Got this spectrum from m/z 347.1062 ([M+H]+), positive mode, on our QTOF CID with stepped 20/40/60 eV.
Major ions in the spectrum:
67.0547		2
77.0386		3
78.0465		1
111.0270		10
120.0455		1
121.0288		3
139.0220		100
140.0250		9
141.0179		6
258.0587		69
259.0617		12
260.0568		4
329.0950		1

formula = C17H18N2O4S
fragments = 258.0587 C14H12NO2S+, 139.0220 C7H7OS+, 111.0270 C6H7S+
diagnostic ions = 77.0386 = phenyl
smiles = C(CC(=O)O)NC(=O)c1ccc(NC(=O)c2cc(C)sc2C)cc1
name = 3-{[4-(2,5-dimethylthiophene-3-amido)phenyl]formamido}propanoic acid
